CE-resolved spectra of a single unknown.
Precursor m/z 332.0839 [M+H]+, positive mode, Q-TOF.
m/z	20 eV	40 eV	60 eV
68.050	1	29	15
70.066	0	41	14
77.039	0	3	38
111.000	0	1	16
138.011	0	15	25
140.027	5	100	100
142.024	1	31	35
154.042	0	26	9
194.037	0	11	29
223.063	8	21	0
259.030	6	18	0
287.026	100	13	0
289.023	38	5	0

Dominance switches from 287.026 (C11H12ClN2O3S+) to 140.027 (C7H7ClN+) across the collision energy range.
- Identify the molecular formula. C13H18ClN3O3S
- SMILES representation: Clc1ccccc1N1CCC(N(C)S(=O)(=O)N(C)C)C1=O
